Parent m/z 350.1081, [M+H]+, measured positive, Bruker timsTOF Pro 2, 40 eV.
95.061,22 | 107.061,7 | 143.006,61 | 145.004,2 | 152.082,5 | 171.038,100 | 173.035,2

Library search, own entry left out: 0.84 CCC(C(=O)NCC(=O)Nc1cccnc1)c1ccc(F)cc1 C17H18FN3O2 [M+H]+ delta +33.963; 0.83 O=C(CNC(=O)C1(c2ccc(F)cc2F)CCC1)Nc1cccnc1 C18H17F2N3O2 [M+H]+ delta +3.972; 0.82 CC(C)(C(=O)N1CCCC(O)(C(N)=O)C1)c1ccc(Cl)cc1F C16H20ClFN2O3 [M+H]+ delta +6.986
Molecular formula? C17H17ClFN3O2
Deduced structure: CC(C)(C(=O)NCC(=O)Nc1cccnc1)c1ccc(Cl)cc1F
